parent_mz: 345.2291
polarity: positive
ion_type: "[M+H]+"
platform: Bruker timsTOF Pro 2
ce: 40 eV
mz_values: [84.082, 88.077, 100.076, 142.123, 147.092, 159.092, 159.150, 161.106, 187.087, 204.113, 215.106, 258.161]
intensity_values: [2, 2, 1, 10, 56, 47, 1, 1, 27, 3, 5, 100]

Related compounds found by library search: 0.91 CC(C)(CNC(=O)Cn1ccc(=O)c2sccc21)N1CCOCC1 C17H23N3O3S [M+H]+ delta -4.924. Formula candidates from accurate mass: C19H28N4O2 (+1.7 ppm), C9H26F2N10O2 (+2.9 ppm), C18H33ClN2O2 (-3.6 ppm); 24 CHNOPSFCl formulas within 10 ppm. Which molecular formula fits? C19H28N4O2. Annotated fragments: 258.161 C15H20N3O+; 187.087 C11H11N2O+; 159.092 C10H11N2+; 147.092 C9H11N2+; 142.123 C8H16NO+. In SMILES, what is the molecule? Cc1cc2ncn(CC(=O)NCC(C)(C)N3CCOCC3)c2cc1C.
